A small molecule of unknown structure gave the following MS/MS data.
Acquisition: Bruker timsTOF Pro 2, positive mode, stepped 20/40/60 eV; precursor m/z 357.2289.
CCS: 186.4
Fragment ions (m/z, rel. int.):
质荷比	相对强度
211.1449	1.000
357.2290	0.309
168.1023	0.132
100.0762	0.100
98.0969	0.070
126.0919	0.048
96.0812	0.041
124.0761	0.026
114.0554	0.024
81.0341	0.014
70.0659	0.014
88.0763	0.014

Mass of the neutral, [M+H]+ basis: 357.2289 - 1.0073 = 356.2216 Da
34 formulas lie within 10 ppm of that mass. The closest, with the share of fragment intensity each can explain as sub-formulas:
C20H28N4O2 +1.1 ppm, 100%
C17H29FN4O3 -2.1 ppm, 100%
C18H33N2O3P -3.5 ppm, 100%
C19H33ClN2O2 -4.0 ppm, 100%
Both C20H28N4O2 and C17H29FN4O3 annotate the same product ions, yet the formula is C20H28N4O2 (+1.1 ppm, RDBE 9).
Observed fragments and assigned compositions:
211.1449 C11H19N2O2+, loss of C9H10N2
168.1023 C9H14NO2+, loss of C11H15N3
126.0919 C7H12NO+, loss of C13H17N3O
100.0762 C5H10NO+, loss of C15H19N3O; methylene-morpholinium
98.0969 C6H12N+, loss of C14H17N3O2
96.0812 C6H10N+, loss of C14H19N3O2
Substructure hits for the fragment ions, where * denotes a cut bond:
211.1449 *CN1CCCC(C(=O)N2CCOCC2)C1
126.0919 *CN1CCCC(C(*)=O)C1
98.0969 *CN1CCCC(*)C1
96.0812 *CN1CCCC(*)C1
Best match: 1-methyl-2-{2-[3-(morpholine-4-carbonyl)piperidin-1-yl]ethyl}-1H-1,3-benzodiazole (C20H28N4O2), SMILES Cn1c(CCN2CCCC(C(=O)N3CCOCC3)C2)nc2ccccc21
